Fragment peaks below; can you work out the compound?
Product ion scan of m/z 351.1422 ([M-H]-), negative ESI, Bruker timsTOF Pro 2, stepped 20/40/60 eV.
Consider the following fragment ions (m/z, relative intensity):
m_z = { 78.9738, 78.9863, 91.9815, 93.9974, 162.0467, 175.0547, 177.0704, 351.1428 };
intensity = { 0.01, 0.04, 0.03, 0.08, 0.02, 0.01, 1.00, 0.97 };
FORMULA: C14H28N2O4S2
SMILES: C1(CCS(=O)(=O)N2CCCC(NS(C)(=O)=O)C2)CCCCC1
NAME: N-[1-(2-cyclohexylethanesulfonyl)piperidin-3-yl]methanesulfonamide
